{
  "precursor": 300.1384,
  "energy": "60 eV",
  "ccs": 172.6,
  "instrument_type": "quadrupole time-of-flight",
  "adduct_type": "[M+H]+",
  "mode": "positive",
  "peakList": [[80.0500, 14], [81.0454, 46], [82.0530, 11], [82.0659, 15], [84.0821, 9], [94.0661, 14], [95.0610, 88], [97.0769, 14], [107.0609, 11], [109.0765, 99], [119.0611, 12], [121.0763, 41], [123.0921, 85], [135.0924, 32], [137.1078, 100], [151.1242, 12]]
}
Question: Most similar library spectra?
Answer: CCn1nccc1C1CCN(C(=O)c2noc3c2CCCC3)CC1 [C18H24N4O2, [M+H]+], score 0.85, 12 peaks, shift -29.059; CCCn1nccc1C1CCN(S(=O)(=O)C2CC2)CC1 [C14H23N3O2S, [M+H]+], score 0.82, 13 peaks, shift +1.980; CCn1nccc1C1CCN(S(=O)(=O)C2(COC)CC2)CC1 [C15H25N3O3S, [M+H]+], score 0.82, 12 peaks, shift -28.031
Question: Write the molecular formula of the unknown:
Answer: C13H21N3O3S
Question: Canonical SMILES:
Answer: CCn1nccc1C1CCN(S(=O)(=O)C2COC2)CC1
